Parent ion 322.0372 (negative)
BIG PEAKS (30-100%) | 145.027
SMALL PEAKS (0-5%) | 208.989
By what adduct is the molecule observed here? [M-H]-
Which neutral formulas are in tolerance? C14H10FNO7 (+1.1 ppm), C12H12F3NO4S (+1.7 ppm), C10H9N7O4S (+2.5 ppm), C10H6FN7O5 (+9.4 ppm); 84 CHNOPSFCl formulas within 10 ppm
Formula: C12H12F3NO4S
Interpreted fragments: 145.027 C7H4F3-
Structure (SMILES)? O=C(O)C1CCCN1S(=O)(=O)c1ccccc1C(F)(F)F
Which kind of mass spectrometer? Bruker timsTOF Pro 2
Which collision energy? 40 eV
CCS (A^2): 162.9
